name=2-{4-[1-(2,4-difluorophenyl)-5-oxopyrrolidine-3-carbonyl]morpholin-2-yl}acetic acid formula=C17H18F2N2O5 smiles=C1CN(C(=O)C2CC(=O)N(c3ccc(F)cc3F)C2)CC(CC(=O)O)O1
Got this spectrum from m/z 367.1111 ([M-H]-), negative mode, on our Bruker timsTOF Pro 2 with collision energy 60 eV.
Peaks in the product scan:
(88.0190,15); (99.0090,19); (128.0324,83); (136.0202,100); (156.0450,33); (174.0362,38); (176.0518,82); (202.0308,21)
CCS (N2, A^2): 182.0
